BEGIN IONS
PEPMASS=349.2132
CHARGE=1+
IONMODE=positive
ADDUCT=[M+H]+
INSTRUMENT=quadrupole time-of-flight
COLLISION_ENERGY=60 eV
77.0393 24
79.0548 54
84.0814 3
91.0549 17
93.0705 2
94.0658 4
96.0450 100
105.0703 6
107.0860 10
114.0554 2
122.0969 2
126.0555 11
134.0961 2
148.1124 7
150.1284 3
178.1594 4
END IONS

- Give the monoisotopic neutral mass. 348.2049
- What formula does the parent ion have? C19H29N2O4+
- Key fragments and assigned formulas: 126.0555 C6H8NO2+, 96.0450 C5H6NO+, 91.0549 C7H7+, 79.0548 C6H7+, 77.0393 C6H5+
- The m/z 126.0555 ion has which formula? C6H8NO2+
- Precursor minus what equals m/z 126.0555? C13H21NO2
- Proposed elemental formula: C19H28N2O4
- Number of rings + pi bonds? 7
- Notes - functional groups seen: amide; morpholine
- Structure, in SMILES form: Cc1cc(COCC(=O)N2CC(C)(C)OC3(CC4CCC3C4)C2)no1
